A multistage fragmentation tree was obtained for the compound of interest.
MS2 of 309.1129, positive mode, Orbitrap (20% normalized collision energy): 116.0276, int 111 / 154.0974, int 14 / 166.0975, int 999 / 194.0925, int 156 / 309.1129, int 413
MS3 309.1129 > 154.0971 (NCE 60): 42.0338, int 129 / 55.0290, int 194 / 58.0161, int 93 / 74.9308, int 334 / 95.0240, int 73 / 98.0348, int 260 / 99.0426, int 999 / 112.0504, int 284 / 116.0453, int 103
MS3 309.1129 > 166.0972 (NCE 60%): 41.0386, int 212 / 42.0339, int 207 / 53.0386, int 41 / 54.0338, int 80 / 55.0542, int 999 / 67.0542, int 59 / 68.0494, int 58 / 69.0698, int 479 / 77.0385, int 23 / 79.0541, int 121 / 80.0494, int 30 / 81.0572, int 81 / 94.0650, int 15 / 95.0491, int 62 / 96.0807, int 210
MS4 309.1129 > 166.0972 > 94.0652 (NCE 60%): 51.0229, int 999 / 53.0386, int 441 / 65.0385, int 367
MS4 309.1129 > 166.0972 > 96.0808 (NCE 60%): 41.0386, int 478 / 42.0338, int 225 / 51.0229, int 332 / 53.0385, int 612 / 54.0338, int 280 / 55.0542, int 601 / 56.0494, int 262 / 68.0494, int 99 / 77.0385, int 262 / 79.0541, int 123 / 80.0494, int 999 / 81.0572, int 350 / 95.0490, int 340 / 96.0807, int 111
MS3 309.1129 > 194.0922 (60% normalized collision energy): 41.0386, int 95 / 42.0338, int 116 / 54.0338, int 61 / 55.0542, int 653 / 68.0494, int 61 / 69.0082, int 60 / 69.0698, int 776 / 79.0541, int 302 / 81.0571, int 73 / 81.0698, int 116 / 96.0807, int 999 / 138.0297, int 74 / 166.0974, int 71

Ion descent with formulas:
C12H17N6O2S+ -(C5H5N3OS)-> C7H12N3O+
C12H17N6O2S+ -(C4H5N3OS)-> C8H12N3O+
C12H17N6O2S+ -(C3H5N3S)-> C9H12N3O2+
- What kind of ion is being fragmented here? [M+H]+
- Identify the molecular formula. C12H16N6O2S
- Structure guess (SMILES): Cc1nnc(NC(=O)Cn2nc3n(c2=O)CCCCC3)s1
